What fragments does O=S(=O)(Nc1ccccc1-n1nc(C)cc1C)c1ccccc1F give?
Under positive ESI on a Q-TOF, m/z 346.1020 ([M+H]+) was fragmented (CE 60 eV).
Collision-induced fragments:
m/z 145.077 (I=100); m/z 131.061 (I=34); m/z 172.088 (I=27); m/z 133.076 (I=19); m/z 132.068 (I=19); m/z 169.077 (I=19); m/z 186.103 (I=13); m/z 159.092 (I=9) (C10H11N2+); m/z 171.092 (I=9); m/z 119.061 (I=8); m/z 147.091 (I=8); m/z 92.050 (I=7) (C6H6N+); m/z 104.050 (I=6); m/z 118.066 (I=5); m/z 144.078 (I=4); m/z 157.069 (I=4); m/z 156.069 (I=4) (C10H8N2+); m/z 154.066 (I=3) (C11H8N+); m/z 130.065 (I=3); m/z 77.039 (I=3) (C6H5+)
CCS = 170.2
